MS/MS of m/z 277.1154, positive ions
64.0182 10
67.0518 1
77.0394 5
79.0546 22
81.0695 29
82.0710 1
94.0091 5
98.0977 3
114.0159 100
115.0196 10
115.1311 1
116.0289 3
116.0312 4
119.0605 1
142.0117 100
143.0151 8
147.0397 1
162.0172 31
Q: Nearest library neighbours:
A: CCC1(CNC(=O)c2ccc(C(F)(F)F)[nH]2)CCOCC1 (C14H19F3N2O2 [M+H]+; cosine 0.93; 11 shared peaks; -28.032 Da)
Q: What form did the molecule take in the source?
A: [M+H]+
Q: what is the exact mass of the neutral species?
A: 276.1086
Q: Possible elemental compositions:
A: C12H15F3N2O2 (-1.6 ppm), C9H16F4N2O3 (-5.7 ppm), C9H17ClN6O2 (-7.3 ppm), C10H20F3O3P (-7.6 ppm); 23 CHNOPSFCl formulas within 10 ppm
Q: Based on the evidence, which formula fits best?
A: C12H15F3N2O2
Q: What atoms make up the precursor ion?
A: C12H16F3N2O2+
Q: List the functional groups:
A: amide, alcohol, trifluoromethyl
Q: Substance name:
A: N-{[(1R,2S)-2-hydroxycyclopentyl]methyl}-5-(trifluoromethyl)-1H-pyrrole-2-carboxamide
Q: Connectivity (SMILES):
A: O=C(NCC1CCCC1O)c1ccc(C(F)(F)F)[nH]1
Q: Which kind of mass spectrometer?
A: Bruker timsTOF Pro 2
Q: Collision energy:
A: 60 eV
Q: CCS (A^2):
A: 160.6
